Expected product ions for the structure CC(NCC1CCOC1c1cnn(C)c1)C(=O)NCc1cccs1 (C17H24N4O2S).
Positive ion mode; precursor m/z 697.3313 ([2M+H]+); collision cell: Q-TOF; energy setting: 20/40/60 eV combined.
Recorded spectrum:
97.0099:55
135.0933:5
141.1160:5
153.1009:100
153.1046:80
154.0973:8
197.0750:38
